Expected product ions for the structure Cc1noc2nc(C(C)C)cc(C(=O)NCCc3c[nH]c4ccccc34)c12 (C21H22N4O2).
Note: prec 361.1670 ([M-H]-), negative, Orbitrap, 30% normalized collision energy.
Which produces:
mz,intensity,formula
41.9979,999,CNO-
119.0366,56,
130.0862,26,
134.0600,422,
148.0755,41,
175.0862,136,C10H11N2O-
185.0705,124,C11H9N2O-
191.0810,190,C10H11N2O2-
218.0918,322,C11H12N3O2-
334.1539,55,
361.1648,111,C21H21N4O2-
